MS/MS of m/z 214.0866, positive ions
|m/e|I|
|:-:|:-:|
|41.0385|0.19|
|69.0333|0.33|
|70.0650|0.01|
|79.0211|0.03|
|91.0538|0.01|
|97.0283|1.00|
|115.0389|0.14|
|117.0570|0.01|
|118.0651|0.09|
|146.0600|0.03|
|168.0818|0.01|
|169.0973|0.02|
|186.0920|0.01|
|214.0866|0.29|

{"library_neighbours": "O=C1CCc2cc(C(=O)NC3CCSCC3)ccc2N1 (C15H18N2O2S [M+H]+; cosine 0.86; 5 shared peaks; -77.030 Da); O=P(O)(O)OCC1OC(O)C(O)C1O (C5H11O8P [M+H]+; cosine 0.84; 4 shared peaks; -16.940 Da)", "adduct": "[M+H-H2O]+", "neutral_mass": "231.0895", "candidate_formulas": "C5H15ClFN5O2 (+0.2 ppm), C6H13N7OS (-1.5 ppm), C13H13NO3 (+1.5 ppm), C8H16F3NOS (-2.5 ppm), C10H14FNO4 (-3.5 ppm); 6 CHNOPSFCl formulas within 5 ppm", "formula": "C13H13NO3", "smiles": "O=C(O)C1(C(=O)N2Cc3ccccc3C2)CC1", "name": "1-(isoindoline-2-carbonyl)cyclopropanecarboxylic acid", "instrument": "Orbitrap ID-X", "collision_energy": "NCE 20/30/60 merged"}
